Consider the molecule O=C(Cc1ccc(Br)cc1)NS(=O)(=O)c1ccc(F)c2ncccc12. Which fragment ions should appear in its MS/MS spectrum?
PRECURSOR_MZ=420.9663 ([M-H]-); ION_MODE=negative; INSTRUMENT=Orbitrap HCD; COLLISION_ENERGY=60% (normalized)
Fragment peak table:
> 225.013 : 39
> 210.002 : 3
> 164.051 : 3
> 162.035 : 57
> 161.051 : 99
> 146.040 : 54 C9H5FN-
> 79.981 : 4 H2NO2S-
> 79.957 : 3 O3S-
> 78.918 : 67 Br-
> 77.965 : 9 NO2S-
> 63.962 : 3 O2S-
> 41.998 : 100 CNO-
